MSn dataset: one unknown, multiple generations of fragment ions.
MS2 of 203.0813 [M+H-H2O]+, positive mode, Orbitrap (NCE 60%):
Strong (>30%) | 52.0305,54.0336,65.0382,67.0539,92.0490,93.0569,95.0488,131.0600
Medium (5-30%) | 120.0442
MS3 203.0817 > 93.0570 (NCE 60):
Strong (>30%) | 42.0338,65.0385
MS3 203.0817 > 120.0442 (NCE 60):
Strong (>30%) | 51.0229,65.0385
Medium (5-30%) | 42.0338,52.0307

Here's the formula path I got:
C11H11N2O2+ -(C5H4NO2)-> C6H7N+
C11H11N2O2+ -(C4H5NO)-> C7H6NO+
Which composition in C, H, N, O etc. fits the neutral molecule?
C11H12N2O3
Proposed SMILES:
Cc1cc(-n2c(C)cc(C(=O)O)c2C)no1
What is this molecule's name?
2,5-dimethyl-1-(5-methyl-1,2-oxazol-3-yl)-1H-pyrrole-3-carboxylic acid
